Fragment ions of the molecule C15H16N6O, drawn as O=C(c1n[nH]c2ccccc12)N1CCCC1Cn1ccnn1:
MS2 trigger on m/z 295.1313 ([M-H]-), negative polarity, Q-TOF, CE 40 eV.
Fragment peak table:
68.0245 (100, C2H2N3-), 117.0451 (92, C7H5N2-), 226.0987 (27, C13H12N3O-), 116.0261 (21), 88.0309 (5), 144.0324 (3), 160.0529 (3, C8H6N3O-), 145.0418 (3, C8H5N2O-), 90.0345 (2, C6H4N-)
CCS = 167.8
